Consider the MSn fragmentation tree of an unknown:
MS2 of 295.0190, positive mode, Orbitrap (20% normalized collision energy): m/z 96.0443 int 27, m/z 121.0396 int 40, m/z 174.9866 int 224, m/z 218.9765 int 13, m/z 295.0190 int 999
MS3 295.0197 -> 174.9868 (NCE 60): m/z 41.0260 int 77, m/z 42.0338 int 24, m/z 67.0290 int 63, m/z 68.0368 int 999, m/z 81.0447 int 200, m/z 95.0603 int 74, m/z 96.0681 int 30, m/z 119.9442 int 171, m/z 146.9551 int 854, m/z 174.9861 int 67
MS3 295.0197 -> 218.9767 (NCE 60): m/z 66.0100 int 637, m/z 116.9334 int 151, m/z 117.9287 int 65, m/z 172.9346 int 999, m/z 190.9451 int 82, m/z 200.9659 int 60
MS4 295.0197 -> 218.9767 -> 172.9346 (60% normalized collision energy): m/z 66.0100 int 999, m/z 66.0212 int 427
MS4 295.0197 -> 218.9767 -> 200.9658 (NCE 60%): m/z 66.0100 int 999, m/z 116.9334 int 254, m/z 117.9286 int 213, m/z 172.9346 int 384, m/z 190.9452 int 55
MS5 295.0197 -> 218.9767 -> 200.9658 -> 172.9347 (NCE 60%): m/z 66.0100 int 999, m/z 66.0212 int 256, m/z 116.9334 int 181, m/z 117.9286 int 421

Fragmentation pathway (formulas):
C11H12BrN4O+ -(C6H4N2O)-> C5H8BrN2+
Anyone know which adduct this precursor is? [M+H]+. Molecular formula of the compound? C11H11BrN4O. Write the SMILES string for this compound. O=C(Nc1cccnc1)c1nn(CC)cc1Br.
